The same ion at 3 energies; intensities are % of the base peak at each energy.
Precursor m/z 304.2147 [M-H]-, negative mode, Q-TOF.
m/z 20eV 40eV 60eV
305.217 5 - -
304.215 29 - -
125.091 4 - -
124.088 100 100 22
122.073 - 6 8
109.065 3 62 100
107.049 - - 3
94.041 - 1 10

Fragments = 124.088 C6H10N3-, 94.041 C4H4N3-
Formula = C16H27N5O
Smiles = CCc1cc(NC(=O)NC2CCN(CC3CC3)CC2)n(C)n1
